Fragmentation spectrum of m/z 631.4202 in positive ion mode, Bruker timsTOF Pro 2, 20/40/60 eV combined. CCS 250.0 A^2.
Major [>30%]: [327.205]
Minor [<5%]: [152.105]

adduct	[2M+Na]+
neutral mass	304.2151
formula	C18H28N2O2
smiles	CCOCC1CCN(C(=O)NCc2c(C)cc(C)cc2C)C1
